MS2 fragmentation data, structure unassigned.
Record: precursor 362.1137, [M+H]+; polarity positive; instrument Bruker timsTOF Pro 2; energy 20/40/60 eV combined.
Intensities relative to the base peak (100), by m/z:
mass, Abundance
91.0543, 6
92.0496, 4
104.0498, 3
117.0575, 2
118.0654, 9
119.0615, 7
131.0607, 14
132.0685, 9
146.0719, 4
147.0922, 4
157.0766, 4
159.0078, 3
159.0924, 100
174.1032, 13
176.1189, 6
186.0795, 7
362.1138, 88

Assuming [M+H]+, what neutral mass results? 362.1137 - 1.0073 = 361.1064 Da.
Against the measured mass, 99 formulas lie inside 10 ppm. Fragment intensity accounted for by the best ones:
C20H15N3O4 +0.5 ppm, 100%
C18H17F2N3OS +1.1 ppm, 100%
C13H15N9O2S -1.4 ppm, 100%
Coverage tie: C18H17F2N3OS and C20H15N3O4. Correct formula C18H17F2N3OS, mass error +1.1 ppm, RDBE 11.
The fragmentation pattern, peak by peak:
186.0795 C11H10N2O+, loss of C7H8F2NS
157.0766 C10H9N2+, loss of C8H9F2NOS
147.0922 C9H11N2+, loss of C9H7F2NOS
132.0685 C8H8N2+, loss of C10H10F2NOS
131.0607 C8H7N2+, loss of C10H11F2NOS
Taken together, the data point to 2-[(2,5-difluorophenyl)sulfanyl]-N-[(1-ethyl-1H-1,3-benzodiazol-2-yl)methyl]acetamide (C18H17F2N3OS; CCn1c(CNC(=O)CSc2cc(F)ccc2F)nc2ccccc21).
